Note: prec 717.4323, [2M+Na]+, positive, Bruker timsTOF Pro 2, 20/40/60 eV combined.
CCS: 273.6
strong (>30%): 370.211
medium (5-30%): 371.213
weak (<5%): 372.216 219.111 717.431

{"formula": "C19H29N3O3", "smiles": "COc1ccccc1C(C)NC(=O)NCCC(=O)NC1CCCCC1"}
